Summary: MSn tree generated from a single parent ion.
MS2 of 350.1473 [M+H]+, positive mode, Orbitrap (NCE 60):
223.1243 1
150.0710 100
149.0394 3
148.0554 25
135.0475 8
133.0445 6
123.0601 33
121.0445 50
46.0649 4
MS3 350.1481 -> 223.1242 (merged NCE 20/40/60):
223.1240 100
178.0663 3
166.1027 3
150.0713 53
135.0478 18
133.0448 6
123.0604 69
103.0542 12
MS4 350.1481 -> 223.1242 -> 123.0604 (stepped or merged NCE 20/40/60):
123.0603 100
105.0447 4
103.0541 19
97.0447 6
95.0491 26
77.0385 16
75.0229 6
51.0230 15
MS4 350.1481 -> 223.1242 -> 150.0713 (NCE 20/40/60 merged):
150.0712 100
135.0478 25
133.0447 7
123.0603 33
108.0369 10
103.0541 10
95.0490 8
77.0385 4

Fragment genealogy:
C15H20F4N3O2+ -(C3H4F3NO)-> C12H16FN2O+ -(C4H8N2O)-> C8H8F+
C15H20F4N3O2+ -(C3H4F3NO)-> C12H16FN2O+ -(C3H7NO)-> C9H9FN+
{"formula": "C15H19F4N3O2", "smiles": "CCNC(=O)CNC(=O)C(NCC(F)(F)F)c1ccc(F)cc1C"}
